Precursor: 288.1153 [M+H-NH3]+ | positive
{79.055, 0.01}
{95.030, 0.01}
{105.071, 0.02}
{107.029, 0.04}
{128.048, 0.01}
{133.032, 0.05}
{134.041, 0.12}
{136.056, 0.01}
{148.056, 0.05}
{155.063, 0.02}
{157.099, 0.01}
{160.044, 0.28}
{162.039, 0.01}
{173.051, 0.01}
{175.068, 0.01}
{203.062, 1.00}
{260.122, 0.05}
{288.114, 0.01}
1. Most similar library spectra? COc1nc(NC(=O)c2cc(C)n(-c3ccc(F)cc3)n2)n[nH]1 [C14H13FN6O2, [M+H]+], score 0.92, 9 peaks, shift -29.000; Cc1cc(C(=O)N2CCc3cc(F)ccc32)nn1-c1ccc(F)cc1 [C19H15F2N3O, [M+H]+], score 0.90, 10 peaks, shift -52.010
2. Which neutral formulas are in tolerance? C8H17FN10S (+1.1 ppm), C15H17FN4O2 (+3.3 ppm), C10H18ClFN8 (+6.2 ppm), C10H17F5N4O (+7.6 ppm), C8H14F2N10O (+8.4 ppm); 36 CHNOPSFCl formulas within 10 ppm
3. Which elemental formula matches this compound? C15H17FN4O2
4. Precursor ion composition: C15H15FN3O2+
5. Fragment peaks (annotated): 260.122 C14H15FN3O+, 203.062 C11H8FN2O+, 160.044 C9H5FN2+
6. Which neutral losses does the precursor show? CO (carbon monoxide) to 260.122
7. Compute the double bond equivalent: 9
8. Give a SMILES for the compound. CCN(CC(N)=O)C(=O)c1cc(C)n(-c2ccc(F)cc2)n1
9. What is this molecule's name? 2-{N-ethyl-1-[1-(4-fluorophenyl)-5-methyl-1H-pyrazol-3-yl]formamido}acetamide
10. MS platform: Bruker timsTOF Pro 2
11. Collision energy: stepped 20/40/60 eV
12. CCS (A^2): 171.0
